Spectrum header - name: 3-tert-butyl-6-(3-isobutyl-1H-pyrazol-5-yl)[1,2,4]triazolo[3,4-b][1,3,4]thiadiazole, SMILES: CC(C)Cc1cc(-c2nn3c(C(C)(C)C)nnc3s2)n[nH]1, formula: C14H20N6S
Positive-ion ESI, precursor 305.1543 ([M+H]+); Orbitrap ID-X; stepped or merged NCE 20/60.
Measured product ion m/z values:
abundant (>30%): 305.154
less abundant (5-30%): 57.070 / 121.051 / 122.059 / 163.098 / 167.064
low abundance (<5%): 84.081 / 249.092
